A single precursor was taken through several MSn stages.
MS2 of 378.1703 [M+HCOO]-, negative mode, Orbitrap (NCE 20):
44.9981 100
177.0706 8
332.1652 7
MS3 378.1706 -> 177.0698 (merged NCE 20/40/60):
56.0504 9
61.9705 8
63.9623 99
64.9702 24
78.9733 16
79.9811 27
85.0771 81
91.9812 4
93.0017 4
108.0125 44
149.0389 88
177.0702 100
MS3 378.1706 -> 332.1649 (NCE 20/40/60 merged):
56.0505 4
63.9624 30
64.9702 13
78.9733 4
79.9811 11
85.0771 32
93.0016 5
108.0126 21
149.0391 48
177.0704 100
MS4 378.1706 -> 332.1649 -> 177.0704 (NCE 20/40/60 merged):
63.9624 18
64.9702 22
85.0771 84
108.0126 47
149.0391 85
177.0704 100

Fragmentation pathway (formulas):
C15H28N3O6S- -(C9H15NO4)-> C6H13N2O2S-
C15H28N3O6S- -(CH2O2)-> C14H26N3O4S- -(C8H13NO2)-> C6H13N2O2S-
1. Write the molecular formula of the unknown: C14H27N3O4S
2. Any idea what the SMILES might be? CCS(=O)(=O)N1CCN(C(=O)NC2CCOC(C)(C)C2)CC1
